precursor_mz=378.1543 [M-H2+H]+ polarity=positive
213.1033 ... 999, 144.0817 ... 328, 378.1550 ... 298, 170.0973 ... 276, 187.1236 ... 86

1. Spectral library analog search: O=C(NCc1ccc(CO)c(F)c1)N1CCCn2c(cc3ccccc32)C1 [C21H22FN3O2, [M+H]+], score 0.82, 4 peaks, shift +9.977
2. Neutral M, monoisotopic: 379.1620
3. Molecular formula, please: C18H20F3N5O
4. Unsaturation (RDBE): 10
5. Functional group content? aniline nitrogen; urea; benzene ring; pyrazole; trifluoromethyl
6. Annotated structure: O=C(Nc1cnn(CC(F)(F)F)c1)N1CCCN2c3ccccc3CC2C1
7. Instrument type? Bruker timsTOF Pro 2
8. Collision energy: 20 eV
9. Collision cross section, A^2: 186.7
